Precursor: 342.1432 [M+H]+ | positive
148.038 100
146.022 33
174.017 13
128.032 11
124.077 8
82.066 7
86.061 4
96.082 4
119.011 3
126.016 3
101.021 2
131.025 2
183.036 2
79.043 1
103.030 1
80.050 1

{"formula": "C16H18F3N3O2", "fragments": "174.017 C7H3F3NO+; 148.038 C6H5F3N+; 146.022 C6H3F3N+", "rdbe": "8", "smiles": "O=C(c1ccncc1C(F)(F)F)N1CCC(N2CCCC2=O)CC1", "instrument": "Bruker timsTOF Pro 2", "collision_energy": "60 eV", "ccs": "176.4"}
